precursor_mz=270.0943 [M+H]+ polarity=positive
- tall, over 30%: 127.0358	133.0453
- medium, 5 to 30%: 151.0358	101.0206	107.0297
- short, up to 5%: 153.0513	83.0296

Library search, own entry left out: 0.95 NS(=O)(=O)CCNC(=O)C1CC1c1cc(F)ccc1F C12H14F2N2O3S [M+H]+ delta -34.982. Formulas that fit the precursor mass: C13H13F2NO3 (+2.5 ppm), C11H15F4NS (+3.3 ppm), C9H12FN7S (+4.2 ppm), C11H10F3N5 (-6.7 ppm), C6H16FN7S2 (-8.3 ppm); 22 CHNOPSFCl formulas within 10 ppm. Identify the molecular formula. C13H13F2NO3. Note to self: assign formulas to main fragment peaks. 153.0513 C9H7F2+; 151.0358 C9H5F2+; 133.0453 C9H6F+; 127.0358 C7H5F2+; 107.0297 C7H4F+. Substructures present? carboxylic acid; amide; benzene ring; aryl fluoride. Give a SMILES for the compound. O=C(O)CCNC(=O)C1CC1c1cc(F)ccc1F. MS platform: Bruker timsTOF Pro 2. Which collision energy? 60 eV. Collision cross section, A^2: 159.9.
